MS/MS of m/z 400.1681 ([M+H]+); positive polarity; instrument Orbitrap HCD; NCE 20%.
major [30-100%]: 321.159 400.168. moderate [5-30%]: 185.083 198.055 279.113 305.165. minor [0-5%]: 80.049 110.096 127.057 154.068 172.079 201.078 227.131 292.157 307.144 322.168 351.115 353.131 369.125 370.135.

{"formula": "C21H25N3O3S", "smiles": "CN=S1(=O)CCCC2(CCCN2C(=O)c2cccc(Oc3ccccn3)c2)C1"}
